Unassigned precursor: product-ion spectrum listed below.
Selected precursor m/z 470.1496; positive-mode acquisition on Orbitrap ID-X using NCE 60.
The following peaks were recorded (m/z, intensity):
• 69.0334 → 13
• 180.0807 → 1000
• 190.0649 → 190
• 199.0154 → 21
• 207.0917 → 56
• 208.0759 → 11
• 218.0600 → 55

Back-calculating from [M+H]+, 470.1496 - 1.0073 yields a neutral mass of 469.1423 Da.
formula_candidates=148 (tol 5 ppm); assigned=C22H20F5N3O3; error=-0.3 ppm; rdbe=12
Candidate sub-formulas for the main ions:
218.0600 C15H8NO+, loss of C7H13F5N2O2
207.0917 C14H11N2+, loss of C8H10F5NO3
190.0649 C6H9F5N+, loss of C16H12N2O3
180.0807 C13H10N+, loss of C9H11F5N2O3
Compound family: Organoheterocyclic compounds > Benzazepines > Dibenzazepines
This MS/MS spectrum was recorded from CC(C)(C(=O)NCC(F)(F)C(F)(F)F)C(=O)NC1C(=O)Nc2ccccc2-c2ccccc21, which has the formula C22H20F5N3O3.
